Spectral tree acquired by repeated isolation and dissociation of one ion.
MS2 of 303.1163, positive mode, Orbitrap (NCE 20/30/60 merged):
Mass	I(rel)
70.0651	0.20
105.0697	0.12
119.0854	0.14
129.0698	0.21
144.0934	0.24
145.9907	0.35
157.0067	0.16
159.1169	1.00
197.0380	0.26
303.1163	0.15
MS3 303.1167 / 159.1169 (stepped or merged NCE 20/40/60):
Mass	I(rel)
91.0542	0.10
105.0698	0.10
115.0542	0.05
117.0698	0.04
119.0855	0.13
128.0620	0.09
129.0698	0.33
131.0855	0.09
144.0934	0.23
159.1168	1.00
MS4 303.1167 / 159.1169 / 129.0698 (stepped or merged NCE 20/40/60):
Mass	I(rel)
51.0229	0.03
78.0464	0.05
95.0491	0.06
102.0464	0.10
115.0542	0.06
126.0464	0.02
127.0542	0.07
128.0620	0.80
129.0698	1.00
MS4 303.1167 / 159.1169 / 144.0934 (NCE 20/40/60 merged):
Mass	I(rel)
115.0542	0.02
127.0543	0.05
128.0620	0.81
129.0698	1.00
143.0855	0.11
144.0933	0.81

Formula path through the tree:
C16H19N2O2S+, minus C4H4N2O2S gives C12H15+, minus C2H6 gives C10H9+
C16H19N2O2S+, minus C4H4N2O2S gives C12H15+, minus CH3 gives C11H12+
Ion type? [M+H]+
Give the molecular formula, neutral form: C16H18N2O2S
Putative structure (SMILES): Cc1cccc(C2CCCN2C(=O)c2csc(=O)[nH]2)c1C
